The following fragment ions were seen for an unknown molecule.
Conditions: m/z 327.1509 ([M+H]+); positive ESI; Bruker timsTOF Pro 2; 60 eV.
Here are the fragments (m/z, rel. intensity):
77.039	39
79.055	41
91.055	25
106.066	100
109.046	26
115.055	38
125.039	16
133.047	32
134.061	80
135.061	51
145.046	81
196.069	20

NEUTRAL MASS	326.1431
PRECURSOR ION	C19H20FN2O2+
FRAGMENTS	145.046 C10H6F+; 135.061 C9H8F+; 133.047 C9H6F+; 109.046 C7H6F+; 79.055 C6H7+
DIAGNOSTIC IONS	109.046 = fluorobenzyl; 91.055 = benzyl/tropylium
FORMULA	C19H19FN2O2
RDBE	11
GROUPS	amide, benzene ring, aryl fluoride
SMILES	CN(Cc1cccc(C(N)=O)c1)C(=O)C1CC1c1ccccc1F
